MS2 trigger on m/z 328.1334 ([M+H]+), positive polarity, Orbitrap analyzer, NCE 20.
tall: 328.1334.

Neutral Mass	327.1266
Formula	C15H17N7S
